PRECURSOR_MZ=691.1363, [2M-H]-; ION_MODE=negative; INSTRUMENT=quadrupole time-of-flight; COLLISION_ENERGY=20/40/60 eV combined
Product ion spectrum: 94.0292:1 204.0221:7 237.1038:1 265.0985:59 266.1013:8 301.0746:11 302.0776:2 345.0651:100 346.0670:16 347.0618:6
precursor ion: C34H29Cl2N4O8-
fragments: 345.0651 C17H14ClN2O4-; 301.0746 C16H14ClN2O2-; 265.0985 C16H13N2O2-; 204.0221 C11H7ClNO-
formula: C17H15ClN2O4
groups: carboxylic acid; amide; benzene ring; pyridine; pyrrolidine; aryl chloride
name: (2R)-1-[3-chloro-4-(pyridin-4-yloxy)benzoyl]pyrrolidine-2-carboxylic acid
smiles: O=C(O)C1CCCN1C(=O)c1ccc(Oc2ccncc2)c(Cl)c1
